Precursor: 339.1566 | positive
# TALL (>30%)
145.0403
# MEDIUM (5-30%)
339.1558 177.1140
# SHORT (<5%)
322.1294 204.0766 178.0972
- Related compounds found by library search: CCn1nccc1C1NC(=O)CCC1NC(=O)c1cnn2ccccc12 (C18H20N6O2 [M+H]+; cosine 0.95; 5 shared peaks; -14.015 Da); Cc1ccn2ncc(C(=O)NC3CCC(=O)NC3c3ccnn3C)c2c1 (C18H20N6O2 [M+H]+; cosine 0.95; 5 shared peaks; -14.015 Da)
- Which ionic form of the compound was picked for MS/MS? [M+H]+
- Formula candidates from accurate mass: C17H18N6O2 (+0.6 ppm), C16H22N2O6 (+4.5 ppm), C13H23F5O4 (-6.9 ppm), C11H22F4N2O5 (+8.4 ppm); 52 CHNOPSFCl formulas within 10 ppm
- State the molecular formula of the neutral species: C17H18N6O2
- Assign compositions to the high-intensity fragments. 177.1140 C9H13N4+, 145.0403 C8H5N2O+
- 2D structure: Cn1nccc1C1NC(=O)CCC1NC(=O)c1cnn2ccccc12
- Instrument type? Bruker timsTOF Pro 2
- Which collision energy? 20 eV
- CCS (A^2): 184.2
